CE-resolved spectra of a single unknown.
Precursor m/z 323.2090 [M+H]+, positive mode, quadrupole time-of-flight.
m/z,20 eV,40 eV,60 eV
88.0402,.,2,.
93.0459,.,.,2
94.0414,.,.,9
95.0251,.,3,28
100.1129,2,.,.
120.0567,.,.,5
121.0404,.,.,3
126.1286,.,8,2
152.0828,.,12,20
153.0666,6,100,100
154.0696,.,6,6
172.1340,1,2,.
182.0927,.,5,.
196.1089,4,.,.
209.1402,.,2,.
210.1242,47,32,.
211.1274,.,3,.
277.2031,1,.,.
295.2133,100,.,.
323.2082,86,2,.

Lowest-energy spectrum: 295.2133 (C15H27N4O2+) on top. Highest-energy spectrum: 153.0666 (C7H9N2O2+) on top.
MS2 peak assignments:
295.2133 C15H27N4O2+; 210.1242 C10H16N3O2+; 153.0666 C7H9N2O2+; 152.0828 C7H10N3O+; 95.0251 C4H3N2O+
Chemical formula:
C16H26N4O3
What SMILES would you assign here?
COCCn1ccc(C(=O)N2CCCNC(=O)C2CC(C)C)n1
Assigned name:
4-[1-(2-methoxyethyl)-1H-pyrazole-3-carbonyl]-3-(2-methylpropyl)-1,4-diazepan-2-one
